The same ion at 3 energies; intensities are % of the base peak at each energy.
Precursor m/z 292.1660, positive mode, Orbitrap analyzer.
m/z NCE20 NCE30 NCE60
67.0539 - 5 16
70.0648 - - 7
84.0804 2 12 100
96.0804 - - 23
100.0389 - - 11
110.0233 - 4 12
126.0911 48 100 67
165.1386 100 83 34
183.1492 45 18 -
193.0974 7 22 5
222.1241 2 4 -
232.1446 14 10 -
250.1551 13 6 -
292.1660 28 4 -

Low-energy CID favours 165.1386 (C10H17N2+), whereas high-energy CID favours 84.0804 (C5H10N+).
Which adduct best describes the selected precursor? [M+H]+
Major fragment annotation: 250.1551 C13H20N3O2+, 232.1446 C13H18N3O+, 193.0974 C10H13N2O2+, 183.1492 C10H19N2O+, 165.1386 C10H17N2+, 126.0911 C7H12NO+, 110.0233 C5H4NO2+, 96.0804 C6H10N+
Which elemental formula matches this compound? C15H21N3O3
SMILES: CC(=O)N(CC1CCCN1C(=O)Cc1ccon1)C1CC1
